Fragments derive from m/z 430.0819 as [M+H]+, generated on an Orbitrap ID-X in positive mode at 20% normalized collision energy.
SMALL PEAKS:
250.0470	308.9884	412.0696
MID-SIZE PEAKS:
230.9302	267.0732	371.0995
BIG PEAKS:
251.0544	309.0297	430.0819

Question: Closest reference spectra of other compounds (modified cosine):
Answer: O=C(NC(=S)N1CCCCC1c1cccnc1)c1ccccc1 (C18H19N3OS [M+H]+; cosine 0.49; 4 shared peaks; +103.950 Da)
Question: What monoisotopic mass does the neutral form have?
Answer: 429.0752
Question: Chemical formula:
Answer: C19H19N5OS3
Question: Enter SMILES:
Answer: CSc1nc(NNC(=S)NC(=O)c2ccccc2)c2c3c(sc2n1)CCCC3
